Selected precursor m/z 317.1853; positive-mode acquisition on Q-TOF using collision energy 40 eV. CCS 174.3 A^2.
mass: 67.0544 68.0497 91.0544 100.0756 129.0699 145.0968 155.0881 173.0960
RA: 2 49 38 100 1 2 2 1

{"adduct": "[M+H]+", "formula": "C18H24N2O3", "smiles": "COC1CC(C(N)=O)N(C(=O)CC2CC(c3ccccc3)C2)C1", "name": "(2S,4S)-4-methoxy-1-[2-(3-phenylcyclobutyl)acetyl]pyrrolidine-2-carboxamide"}
